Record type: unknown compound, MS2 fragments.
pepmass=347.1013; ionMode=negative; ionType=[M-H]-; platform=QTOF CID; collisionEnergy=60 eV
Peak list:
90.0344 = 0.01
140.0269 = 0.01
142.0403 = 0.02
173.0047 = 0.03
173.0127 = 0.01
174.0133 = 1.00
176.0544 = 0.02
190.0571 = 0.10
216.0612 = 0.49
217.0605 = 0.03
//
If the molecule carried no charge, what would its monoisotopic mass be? 348.1079. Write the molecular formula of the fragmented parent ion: C16H19N4OS2-. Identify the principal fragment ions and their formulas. 216.0612 C11H10N3S-; 190.0571 C10H10N2S-; 174.0133 C8H4N3S-. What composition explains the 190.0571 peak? C10H10N2S-. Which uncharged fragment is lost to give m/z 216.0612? C5H9NOS. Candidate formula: C16H20N4OS2. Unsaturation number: 9. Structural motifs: amide, aniline nitrogen, thioether, thiophene, pyrimidine. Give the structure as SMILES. CC1CCc2c(sc3nc(SCC(=O)N4CCC4)nc(N)c23)C1.
